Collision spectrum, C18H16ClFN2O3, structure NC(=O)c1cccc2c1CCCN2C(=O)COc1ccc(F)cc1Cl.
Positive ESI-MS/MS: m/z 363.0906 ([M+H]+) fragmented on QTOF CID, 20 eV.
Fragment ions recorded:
s 30-100%: 217.098 218.106 363.091 [C18H17ClFN2O3+] | m 5-30%: 174.092 175.091 176.095 [C10H12N2O+] 189.103 | w 0-5%: 146.061 160.076 177.103 [C10H13N2O+]
Collision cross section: 183.0
